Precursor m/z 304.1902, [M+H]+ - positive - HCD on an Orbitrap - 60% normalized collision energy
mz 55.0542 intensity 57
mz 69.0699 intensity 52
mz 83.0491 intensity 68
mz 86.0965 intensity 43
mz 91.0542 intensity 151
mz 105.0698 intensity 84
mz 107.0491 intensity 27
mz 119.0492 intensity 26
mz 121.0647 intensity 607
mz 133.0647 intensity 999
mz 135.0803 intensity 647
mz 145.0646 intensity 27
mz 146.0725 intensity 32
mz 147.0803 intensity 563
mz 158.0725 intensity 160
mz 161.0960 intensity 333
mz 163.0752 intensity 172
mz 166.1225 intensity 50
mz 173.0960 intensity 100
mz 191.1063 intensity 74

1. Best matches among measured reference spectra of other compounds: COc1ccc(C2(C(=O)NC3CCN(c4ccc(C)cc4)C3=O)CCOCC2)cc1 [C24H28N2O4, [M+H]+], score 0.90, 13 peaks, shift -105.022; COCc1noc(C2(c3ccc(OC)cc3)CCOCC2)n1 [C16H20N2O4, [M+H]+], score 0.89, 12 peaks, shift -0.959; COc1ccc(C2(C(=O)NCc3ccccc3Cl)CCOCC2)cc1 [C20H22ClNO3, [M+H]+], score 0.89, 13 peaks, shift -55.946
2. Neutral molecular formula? C18H25NO3
3. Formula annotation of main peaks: 135.0803 C9H11O+; 133.0647 C9H9O+; 121.0647 C8H9O+
4. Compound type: Benzenoids > Benzene and substituted derivatives
5. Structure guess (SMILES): COc1ccc(C2(C(=O)N3CCCCC3)CCOCC2)cc1
